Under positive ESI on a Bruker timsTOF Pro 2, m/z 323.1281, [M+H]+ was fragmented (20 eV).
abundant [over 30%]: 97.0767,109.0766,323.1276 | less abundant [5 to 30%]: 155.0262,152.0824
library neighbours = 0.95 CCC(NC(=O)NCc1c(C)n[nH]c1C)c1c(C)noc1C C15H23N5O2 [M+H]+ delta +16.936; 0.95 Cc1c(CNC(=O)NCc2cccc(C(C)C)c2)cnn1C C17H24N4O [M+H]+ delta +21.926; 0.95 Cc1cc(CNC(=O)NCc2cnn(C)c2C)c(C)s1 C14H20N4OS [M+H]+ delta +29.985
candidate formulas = C15H19ClN4O2 (+3.6 ppm), C11H17F3N6S (+6.4 ppm), C13H23O7P (+8.3 ppm); 59 CHNOPSFCl formulas within 10 ppm
formula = C15H19ClN4O2
fragments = 155.0262 C8H8ClO+; 109.0766 C6H9N2+; 97.0767 C5H9N2+
groups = methoxy; urea; benzene ring; pyrazole; aryl chloride
smiles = COc1cc(Cl)ccc1CNC(=O)NCc1cnn(C)c1C
